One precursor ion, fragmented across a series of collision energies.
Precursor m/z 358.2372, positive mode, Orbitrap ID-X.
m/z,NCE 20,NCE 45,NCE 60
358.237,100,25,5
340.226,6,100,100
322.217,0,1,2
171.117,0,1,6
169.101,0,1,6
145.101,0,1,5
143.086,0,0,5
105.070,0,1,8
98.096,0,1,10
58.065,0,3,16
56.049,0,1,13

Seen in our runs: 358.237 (C22H32NO3+) tops the low-energy scan, 340.226 (C22H30NO2+) tops the high-energy scan.
Which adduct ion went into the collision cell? [M+H]+
Molecular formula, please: C22H31NO3
Proposed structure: C=C1C2CC3(C1O)C1CC4C5(C)CCC(O)C4(C1N(CC)C5)C3CC2=O
Proper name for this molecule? Songorine
